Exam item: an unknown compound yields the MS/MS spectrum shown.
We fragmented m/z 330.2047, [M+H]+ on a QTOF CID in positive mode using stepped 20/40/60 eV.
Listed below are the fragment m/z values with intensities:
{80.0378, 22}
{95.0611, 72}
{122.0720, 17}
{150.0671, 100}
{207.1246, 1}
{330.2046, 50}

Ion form [M+H]+; neutral M computed as 330.2047 - 1.0073 = 329.1974.
Accurate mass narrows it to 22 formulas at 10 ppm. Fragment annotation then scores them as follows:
C13H24FN7O2 -0.4 ppm, 100%
C14H28N5O2P -1.9 ppm, 100%
C16H23N7O +3.1 ppm, 100%
C10H25F2N7O3 -3.9 ppm, 100%
C13H27N7OS -7.2 ppm, 100%
Candidate C16H23N7O preferred (+3.1 ppm, RDBE 9); candidates such as C13H24FN7O2 achieve the same coverage only with more heteroatom kinds.
Product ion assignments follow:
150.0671 C7H8N3O+, loss of C9H16N4
122.0720 C6H8N3+, loss of C10H16N4O
95.0611 C5H7N2+, loss of C11H17N5O
80.0378 C4H4N2+, loss of C12H20N5O
For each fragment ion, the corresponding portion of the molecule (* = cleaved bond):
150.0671 *C(=O)c1cnc(N(C)C)cn1
122.0720 *c1cnc(N(C)C)cn1
80.0378 *c1cnc(*)cn1
The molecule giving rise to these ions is CCc1nc(C2CCN(C(=O)c3cnc(N(C)C)cn3)CC2)n[nH]1 (C16H23N7O).
